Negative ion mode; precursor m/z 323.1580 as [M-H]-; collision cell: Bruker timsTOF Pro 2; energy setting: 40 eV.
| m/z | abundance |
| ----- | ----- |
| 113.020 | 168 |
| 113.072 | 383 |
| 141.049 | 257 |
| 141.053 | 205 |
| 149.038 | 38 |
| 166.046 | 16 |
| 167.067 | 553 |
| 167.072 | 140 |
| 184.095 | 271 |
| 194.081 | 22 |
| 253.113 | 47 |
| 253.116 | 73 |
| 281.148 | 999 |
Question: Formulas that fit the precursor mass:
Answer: C17H22F2N2O2 (+1.1 ppm), C12H20N8O3 (-1.7 ppm), C22H25Cl (+2.5 ppm), C10H19F3N8O (+5.8 ppm); 31 CHNOPSFCl formulas within 10 ppm
Question: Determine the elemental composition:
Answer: C17H22F2N2O2
Question: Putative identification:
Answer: 1-acetyl-N-[4-(3,4-difluorophenyl)butan-2-yl]pyrrolidine-2-carboxamide
Question: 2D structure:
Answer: CC(=O)N1CCCC1C(=O)NC(C)CCc1ccc(F)c(F)c1
